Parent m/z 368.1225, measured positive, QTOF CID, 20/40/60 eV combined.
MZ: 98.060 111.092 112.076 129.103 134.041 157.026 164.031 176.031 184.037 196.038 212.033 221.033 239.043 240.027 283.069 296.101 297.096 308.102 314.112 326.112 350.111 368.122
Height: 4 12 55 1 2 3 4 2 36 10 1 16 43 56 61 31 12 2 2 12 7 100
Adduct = [M+H]+
Neutral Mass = 367.1144
Formula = C17H16F3N3O3
Smiles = CN1CCN(C(=O)c2cc3ccc(C(F)(F)F)cc3[nH]c2=O)CCC1=O
